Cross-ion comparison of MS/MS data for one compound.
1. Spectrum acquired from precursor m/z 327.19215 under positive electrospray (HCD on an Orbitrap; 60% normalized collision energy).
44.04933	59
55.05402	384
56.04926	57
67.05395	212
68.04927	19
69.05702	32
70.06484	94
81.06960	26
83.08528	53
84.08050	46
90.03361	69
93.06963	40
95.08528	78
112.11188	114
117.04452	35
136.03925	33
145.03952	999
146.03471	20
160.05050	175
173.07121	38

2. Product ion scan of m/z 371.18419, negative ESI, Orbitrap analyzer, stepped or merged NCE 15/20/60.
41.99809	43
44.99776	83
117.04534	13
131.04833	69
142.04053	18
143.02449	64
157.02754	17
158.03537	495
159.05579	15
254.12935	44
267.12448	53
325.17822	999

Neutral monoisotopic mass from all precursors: 326.1849 from 327.19215 as [M+H]+, 326.1860 from 371.18419 as [M+HCOO]-.
{"formula": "C17H22N6O", "fragments": "from the [M+HCOO]- precursor, 325.17822 C17H21N6O-; 41.99809 CNO-", "smiles": "CCn1nnnc1-c1cccc(NC(=O)N2CCC(C3CC3)C2)c1"}
